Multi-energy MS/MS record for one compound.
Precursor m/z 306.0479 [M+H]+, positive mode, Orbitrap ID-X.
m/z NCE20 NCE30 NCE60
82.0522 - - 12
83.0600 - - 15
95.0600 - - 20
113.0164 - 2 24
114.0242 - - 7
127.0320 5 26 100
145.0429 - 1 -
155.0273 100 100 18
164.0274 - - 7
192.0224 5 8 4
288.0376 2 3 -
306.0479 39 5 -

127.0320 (C5H7N2S+) becomes the base peak at high energy, while 155.0273 (C6H7N2OS+) holds that role at low energy.
1. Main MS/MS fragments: 155.0273 C6H7N2OS+, 127.0320 C5H7N2S+, 113.0164 C4H5N2S+, 83.0600 C4H7N2+, 82.0522 C4H6N2+
2. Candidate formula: C12H11N5OS2
3. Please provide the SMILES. Cn1ccnc1SCC(=O)Nc1cccc2nsnc12
